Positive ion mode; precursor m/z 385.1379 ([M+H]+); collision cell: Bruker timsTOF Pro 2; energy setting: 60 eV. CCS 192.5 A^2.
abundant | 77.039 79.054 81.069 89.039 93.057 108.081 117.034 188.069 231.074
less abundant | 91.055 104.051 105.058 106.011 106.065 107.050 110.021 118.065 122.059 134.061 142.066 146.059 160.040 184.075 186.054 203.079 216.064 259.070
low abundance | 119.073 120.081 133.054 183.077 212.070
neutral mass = 384.1297
precursor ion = C18H20F3N2O4+
fragments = 231.074 C10H10F3N2O+; 188.069 C9H9F3N+; 117.034 C8H5O+; 108.081 C7H10N+; 93.057 C6H7N+; 89.039 C7H5+; 79.054 C6H7+; 77.039 C6H5+
diagnostic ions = 77.039 = phenyl
formula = C18H19F3N2O4
groups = carboxylic acid, amide, benzene ring, trifluoromethyl
smiles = Cc1ccc(C(=O)NCC(F)(F)F)cc1NC(=O)C1CC=CCC1C(=O)O
